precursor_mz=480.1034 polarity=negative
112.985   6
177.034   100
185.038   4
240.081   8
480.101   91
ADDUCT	[M-H]-
CANDIDATE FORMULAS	C24H20FN3O5S (-0.2 ppm), C27H16F5NO2 (+1.2 ppm), C15H23N5O11S (-1.7 ppm), C20H29Cl2NO6S (+2.9 ppm), C16H24F5N3O4S2 (-4.5 ppm); 185 CHNOPSFCl formulas within 5 ppm
FORMULA	C24H20FN3O5S
FRAGMENTS	185.038 C7H9N2O2S-
SMILES	CCOC(=O)c1sc(N2C(=O)C(=O)C(=C(O)c3ccc(C)c(F)c3)C2c2cccnc2)nc1C
INSTRUMENT	Orbitrap ID-X
COLLISION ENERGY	NCE 20%
